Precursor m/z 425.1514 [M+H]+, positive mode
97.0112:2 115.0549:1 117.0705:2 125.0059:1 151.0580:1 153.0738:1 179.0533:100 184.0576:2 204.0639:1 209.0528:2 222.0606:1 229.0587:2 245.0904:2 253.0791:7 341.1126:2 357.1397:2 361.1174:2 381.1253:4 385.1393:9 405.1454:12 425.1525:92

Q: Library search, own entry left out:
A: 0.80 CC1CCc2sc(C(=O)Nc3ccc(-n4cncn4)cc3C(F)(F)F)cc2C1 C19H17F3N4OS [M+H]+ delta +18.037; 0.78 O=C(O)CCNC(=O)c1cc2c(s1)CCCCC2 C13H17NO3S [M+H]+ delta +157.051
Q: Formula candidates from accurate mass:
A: C29H19F3 (+0.6 ppm), C17H27Cl2FN4O3 (-0.7 ppm), C21H23F3N2O2S (+2.1 ppm); 216 CHNOPSFCl formulas within 10 ppm
Q: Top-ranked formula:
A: C21H23F3N2O2S
Q: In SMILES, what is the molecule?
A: O=C(Nc1ccc(N2CCOCC2)cc1C(F)(F)F)c1cc2c(s1)CCCCC2
Q: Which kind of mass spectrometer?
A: Bruker timsTOF Pro 2
Q: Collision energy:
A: stepped 20/40/60 eV
Q: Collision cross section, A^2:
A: 211.0
